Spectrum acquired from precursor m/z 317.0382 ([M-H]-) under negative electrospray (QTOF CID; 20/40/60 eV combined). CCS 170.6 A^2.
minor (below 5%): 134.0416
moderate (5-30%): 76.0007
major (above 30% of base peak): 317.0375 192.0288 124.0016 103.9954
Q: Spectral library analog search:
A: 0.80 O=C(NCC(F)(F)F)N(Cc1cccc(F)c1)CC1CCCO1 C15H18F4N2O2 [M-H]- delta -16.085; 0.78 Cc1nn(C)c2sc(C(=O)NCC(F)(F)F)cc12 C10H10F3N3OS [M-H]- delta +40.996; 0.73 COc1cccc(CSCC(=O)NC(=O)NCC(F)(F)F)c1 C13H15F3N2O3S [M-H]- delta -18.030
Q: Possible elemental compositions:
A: C13H10F4N2OS (+1.5 ppm), C8H14ClF2N4O3P (-1.7 ppm), C13H7F5N2O2 (+8.5 ppm), C8H17ClFN4O2PS (-8.7 ppm); 90 CHNOPSFCl formulas within 10 ppm
Q: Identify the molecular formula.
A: C13H10F4N2OS
Q: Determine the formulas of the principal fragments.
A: 192.0288 C10H7FNS-, 124.0016 C3HF3NO-, 103.9954 C3F2NO-, 76.0007 C2F2N-
Q: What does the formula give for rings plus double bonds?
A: 8
Q: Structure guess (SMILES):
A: O=C(NCC(F)(F)F)c1cnc(Cc2ccc(F)cc2)s1
